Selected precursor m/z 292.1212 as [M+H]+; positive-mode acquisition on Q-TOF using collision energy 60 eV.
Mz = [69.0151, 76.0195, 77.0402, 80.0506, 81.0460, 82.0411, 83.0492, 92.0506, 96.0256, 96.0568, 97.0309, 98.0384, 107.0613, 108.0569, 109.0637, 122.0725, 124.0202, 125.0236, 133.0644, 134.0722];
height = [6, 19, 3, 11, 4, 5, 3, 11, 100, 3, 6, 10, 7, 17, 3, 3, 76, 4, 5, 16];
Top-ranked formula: C13H14FN5O2. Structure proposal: O=C(NCC1CCC(c2ncn[nH]2)O1)c1ccncc1F. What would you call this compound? 3-fluoro-N-{[(2R,5S)-5-(1H-1,2,4-triazol-5-yl)oxolan-2-yl]methyl}pyridine-4-carboxamide.
